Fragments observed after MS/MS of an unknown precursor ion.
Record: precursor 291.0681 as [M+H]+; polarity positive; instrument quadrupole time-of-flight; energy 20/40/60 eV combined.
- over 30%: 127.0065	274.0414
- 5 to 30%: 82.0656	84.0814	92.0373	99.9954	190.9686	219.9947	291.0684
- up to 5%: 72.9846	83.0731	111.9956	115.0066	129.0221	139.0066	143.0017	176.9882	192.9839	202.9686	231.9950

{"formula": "C10H15ClN4O2S", "name": "3-[(3-aminopiperidin-1-yl)sulfonyl]-5-chloropyridin-2-amine", "smiles": "Nc1ncc(Cl)cc1S(=O)(=O)N1CCCC(N)C1"}
